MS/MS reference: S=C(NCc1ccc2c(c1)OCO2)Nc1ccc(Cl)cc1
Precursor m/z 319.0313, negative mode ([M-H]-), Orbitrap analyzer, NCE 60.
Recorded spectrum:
S over 30%: [126.0109]
M 5 to 30%: [195.0226, 240.0352, 131.0370, 57.9751]
